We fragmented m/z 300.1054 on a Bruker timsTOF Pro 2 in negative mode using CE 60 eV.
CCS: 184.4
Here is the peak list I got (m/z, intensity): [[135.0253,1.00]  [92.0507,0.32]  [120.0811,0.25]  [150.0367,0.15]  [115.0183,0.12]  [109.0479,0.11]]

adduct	[M-H]-
precursor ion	C17H15FNO3-
formula	C17H16FNO3
groups	carboxylic acid, amide, benzene ring, aryl fluoride
smiles	O=C(O)CCc1ccc(NC(=O)Cc2ccc(F)cc2)cc1
